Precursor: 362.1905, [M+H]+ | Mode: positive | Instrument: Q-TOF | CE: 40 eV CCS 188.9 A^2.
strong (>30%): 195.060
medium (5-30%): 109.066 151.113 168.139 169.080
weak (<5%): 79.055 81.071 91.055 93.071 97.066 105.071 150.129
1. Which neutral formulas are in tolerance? C19H27N3O2S (+2.3 ppm), C10H26F2N7O3P (+8.1 ppm), C17H26F3N3S (+9.1 ppm), C15H23N9S (+9.7 ppm); 55 CHNOPSFCl formulas within 10 ppm
2. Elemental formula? C19H27N3O2S
3. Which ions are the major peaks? 195.060 C9H11N2OS+; 169.080 C8H13N2S+; 168.139 C10H18NO+
4. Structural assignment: O=C(Nc1nc2c(s1)CCCCC2)N1CC2(CCC2)C1C1CCCO1
